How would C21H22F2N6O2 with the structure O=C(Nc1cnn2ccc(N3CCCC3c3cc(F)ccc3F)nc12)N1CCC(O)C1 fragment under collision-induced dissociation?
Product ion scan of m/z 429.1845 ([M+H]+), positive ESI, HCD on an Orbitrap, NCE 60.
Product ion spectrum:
70.0647 (100, C4H8N+), 88.0753 (42, C4H10NO+), 114.0547 (12, C5H8NO2+), 127.0351 (36, C7H5F2+), 133.0505 (12, C6H5N4+), 160.0616 (11, C7H6N5+), 167.0666 (61, C10H9F2+), 188.0568 (19, C8H6N5O+)
